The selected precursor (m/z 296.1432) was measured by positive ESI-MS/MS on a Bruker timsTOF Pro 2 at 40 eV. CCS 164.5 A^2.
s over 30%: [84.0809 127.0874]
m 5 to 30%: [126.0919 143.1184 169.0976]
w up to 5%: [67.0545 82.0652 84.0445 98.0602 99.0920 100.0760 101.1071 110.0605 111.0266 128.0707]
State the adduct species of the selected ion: [M+H]+
Neutral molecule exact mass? 295.1354
What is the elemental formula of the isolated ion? C14H22N3O2S+
Lost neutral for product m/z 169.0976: C6H9NS
From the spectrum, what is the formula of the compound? C14H21N3O2S
Calculate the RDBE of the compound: 6
What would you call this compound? 3-acetamido-N-[2-(thiophen-3-yl)ethyl]piperidine-1-carboxamide
Which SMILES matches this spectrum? c1cc(CCNC(=O)N2CCCC(NC(C)=O)C2)cs1
